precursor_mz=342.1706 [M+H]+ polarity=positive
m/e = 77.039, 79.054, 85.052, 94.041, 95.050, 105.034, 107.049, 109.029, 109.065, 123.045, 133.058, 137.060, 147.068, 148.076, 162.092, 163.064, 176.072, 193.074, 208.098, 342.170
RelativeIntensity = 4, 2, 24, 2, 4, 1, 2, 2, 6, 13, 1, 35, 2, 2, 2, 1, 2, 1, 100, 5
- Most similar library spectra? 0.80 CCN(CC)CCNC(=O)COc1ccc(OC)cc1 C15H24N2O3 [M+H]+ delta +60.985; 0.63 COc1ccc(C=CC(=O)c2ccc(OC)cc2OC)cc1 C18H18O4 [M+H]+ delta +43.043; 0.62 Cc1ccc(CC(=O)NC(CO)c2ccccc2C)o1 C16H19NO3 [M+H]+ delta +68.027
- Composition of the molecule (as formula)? C20H23NO4
- Molecular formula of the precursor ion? C20H24NO4+
- Which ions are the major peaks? 208.098 C11H14NO3+, 137.060 C8H9O2+, 85.052 C4H7NO+
- Which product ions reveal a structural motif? 107.049 = hydroxybenzyl, 77.039 = phenyl
- Any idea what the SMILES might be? COc1ccc(OCC(=O)NCCOc2ccc3c(c2)CCC3)cc1
- Any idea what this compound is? N-[2-(2,3-dihydro-1H-inden-5-yloxy)ethyl]-2-(4-methoxyphenoxy)acetamide
- Instrument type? Bruker timsTOF Pro 2
- Which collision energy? stepped 20/40/60 eV
- Collision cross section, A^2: 195.2
